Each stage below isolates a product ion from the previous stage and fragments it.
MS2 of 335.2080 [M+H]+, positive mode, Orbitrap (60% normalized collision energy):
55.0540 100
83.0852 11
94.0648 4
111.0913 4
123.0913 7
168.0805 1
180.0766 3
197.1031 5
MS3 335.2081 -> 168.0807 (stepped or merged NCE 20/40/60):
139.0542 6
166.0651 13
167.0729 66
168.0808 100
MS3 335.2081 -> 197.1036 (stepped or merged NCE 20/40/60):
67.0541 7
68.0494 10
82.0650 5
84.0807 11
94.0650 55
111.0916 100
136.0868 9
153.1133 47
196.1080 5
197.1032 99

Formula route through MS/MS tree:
C17H27N4O3+ -(C9H14O)-> C8H13N4O2+
Formula	C17H26N4O3
Smiles	c1(C2CCN(C(=O)C(C)(C=C)CC)CC2)nc(C(=O)OCC)n[nH]1
